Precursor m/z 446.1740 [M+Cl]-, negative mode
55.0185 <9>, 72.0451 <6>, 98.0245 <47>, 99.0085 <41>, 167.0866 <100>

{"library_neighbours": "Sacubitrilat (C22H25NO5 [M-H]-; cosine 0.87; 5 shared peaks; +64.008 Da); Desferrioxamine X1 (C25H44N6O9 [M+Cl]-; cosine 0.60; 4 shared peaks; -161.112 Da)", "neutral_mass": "411.2046", "formula": "C24H29NO5", "smiles": "CCOC(=O)C(C)CC(Cc1ccc(-c2ccccc2)cc1)NC(=O)CCC(=O)O", "name": "Sacubitril", "instrument": "Orbitrap ID-X", "collision_energy": "60% (normalized)"}
